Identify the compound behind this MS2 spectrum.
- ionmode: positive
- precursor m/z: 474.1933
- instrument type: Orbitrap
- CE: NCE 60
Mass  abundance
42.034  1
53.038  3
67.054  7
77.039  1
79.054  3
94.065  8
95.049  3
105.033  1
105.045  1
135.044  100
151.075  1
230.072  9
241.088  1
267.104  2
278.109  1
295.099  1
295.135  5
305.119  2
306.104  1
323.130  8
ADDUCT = [M+H]+
PRECURSOR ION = C26H25FN5O3+
FRAGMENTS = 323.130 C18H16FN4O+; 295.135 C17H16FN4+; 135.044 C8H7O2+; 94.065 C6H8N+; 79.054 C6H7+; 67.054 C5H7+
FORMULA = C26H24FN5O3
GROUPS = amide; aniline nitrogen; benzene ring; piperidine; pyrazole; aryl fluoride
SMILES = n1c(-c2ccc(F)cc2)cc2c(N3CCCC(C(=O)NCc4ccc5c(c4)OCO5)C3)nccn12
NAME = N-[(2H-1,3-BENZODIOXOL-5-YL)METHYL]-1-[2-(4-FLUOROPHENYL)PYRAZOLO[1,5-A]PYRAZIN-4-YL]PIPERIDINE-3-CARBOXAMIDE
